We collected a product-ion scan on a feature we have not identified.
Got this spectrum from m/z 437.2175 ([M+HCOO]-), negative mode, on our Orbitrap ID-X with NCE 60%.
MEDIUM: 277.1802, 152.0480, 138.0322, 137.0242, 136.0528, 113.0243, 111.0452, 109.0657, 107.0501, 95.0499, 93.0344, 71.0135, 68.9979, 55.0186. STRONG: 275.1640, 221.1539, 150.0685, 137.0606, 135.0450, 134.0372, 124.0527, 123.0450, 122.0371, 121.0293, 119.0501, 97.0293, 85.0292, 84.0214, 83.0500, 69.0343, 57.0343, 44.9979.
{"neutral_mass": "392.2199", "fragments": "275.1640 C17H23O3-; 135.0450 C8H7O2-; 123.0450 C7H7O2-; 122.0371 C7H6O2-; 121.0293 C7H5O2-; 85.0292 C4H5O2-; 57.0343 C3H5O-; 44.9979 CHO2-", "formula": "C22H32O6", "rdbe": "7", "class": "Organoheterocyclic compounds / Oxepanes", "groups": "carboxylic acid; alcohol; epoxide", "name": "Epoxyphomalin C", "smiles": "C1(O)C(=C)C(O)C(O)C2(CC3C(C)=CCC4C(C)(C(=O)O)CCCC34C)OC12"}
